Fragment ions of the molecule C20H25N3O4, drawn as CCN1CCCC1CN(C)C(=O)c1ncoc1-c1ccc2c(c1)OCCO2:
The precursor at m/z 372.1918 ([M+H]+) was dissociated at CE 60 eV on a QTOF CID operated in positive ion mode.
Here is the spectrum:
ProductMz  rel_int  Annotation
82.066  0.04  C5H8N+
84.081  0.62  C5H10N+
98.097  0.08  C6H12N+
110.097  0.05  C7H12N+
112.113  1.00  C7H14N+
135.045  0.02  C8H7O2+
147.045  0.27
163.040  0.20
174.056  0.27  C10H8NO2+
202.051  0.09  C11H8NO3+
230.045  0.05  C12H8NO4+
Ion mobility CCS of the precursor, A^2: 186.3
